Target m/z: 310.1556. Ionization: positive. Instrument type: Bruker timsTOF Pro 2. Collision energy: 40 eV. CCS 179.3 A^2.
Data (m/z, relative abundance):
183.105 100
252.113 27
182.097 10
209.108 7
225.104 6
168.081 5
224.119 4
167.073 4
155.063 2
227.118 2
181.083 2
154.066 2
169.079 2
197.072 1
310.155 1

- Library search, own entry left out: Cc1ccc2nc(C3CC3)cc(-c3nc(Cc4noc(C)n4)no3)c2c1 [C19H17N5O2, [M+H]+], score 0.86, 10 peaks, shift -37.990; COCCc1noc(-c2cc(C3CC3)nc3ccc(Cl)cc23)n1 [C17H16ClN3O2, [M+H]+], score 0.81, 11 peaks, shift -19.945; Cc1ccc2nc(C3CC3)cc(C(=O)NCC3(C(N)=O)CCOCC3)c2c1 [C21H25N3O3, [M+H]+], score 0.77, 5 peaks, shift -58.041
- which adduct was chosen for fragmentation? [M+H]+
- Candidate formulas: C11H19N9S (-0.3 ppm), C18H19N3O2 (+1.9 ppm), C10H20F5N3O2 (+2.4 ppm), C13H19F4N3O (+6.1 ppm); 27 CHNOPSFCl formulas within 10 ppm
- Deduce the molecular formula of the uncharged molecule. C18H19N3O2
- SMILES: COCCc1noc(-c2cc(C3CC3)nc3ccc(C)cc23)n1
